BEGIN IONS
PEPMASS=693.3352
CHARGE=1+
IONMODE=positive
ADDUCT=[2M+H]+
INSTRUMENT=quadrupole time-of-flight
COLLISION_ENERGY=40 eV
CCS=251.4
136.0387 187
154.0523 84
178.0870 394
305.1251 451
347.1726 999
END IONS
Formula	C17H22N4O4
Smiles	CCCOc1nc(C)ccc1C(=O)N1CCCC2(C1)NC(=O)NC2=O
Name	7-(6-methyl-2-propoxypyridine-3-carbonyl)-1,3,7-triazaspiro[4.5]decane-2,4-dione
